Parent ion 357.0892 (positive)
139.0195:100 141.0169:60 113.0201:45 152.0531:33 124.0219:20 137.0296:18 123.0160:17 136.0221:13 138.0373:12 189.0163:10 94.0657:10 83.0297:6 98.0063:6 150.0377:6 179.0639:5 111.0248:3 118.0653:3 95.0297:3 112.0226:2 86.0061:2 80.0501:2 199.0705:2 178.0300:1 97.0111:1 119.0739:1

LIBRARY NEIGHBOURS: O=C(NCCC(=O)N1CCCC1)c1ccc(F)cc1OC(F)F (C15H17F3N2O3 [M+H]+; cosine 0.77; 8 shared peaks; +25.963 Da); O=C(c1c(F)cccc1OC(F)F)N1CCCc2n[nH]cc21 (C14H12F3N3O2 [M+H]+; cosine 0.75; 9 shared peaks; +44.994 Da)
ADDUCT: [M+H]+
FORMULA: C16H15F3N2O2S
FRAGMENTS: 189.0163 C8H4F3O2+; 152.0531 C8H10NS+; 139.0195 C7H4FO2+; 138.0373 C7H8NS+; 137.0296 C7H7NS+; 136.0221 C7H6NS+; 124.0219 C6H6NS+; 113.0201 C6H3F2+
GROUPS: amide; benzene ring; piperidine; thiazole; aryl fluoride
SMILES: O=C(c1c(F)cccc1OC(F)F)N1CCC(c2nccs2)CC1
INSTRUMENT: Bruker timsTOF Pro 2
COLLISION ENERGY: 60 eV
CCS: 168.9
